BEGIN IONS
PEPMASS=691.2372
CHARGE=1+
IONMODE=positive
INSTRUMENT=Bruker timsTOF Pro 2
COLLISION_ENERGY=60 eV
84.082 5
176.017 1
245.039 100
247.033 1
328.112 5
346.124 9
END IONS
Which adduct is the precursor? [2M+H]+
Exact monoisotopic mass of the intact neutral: 345.1147
Formula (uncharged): C17H19N3O3S
What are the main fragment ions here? 328.112 C17H18N3O2S+; 84.082 C5H10N+
Diagnostic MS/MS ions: 84.082 = tetrahydropyridinium (piperidine type)
Assigned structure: s1cc(C(=O)Nc2cccc(C(=O)N3CCCC(O)C3)c2)c(C)n1
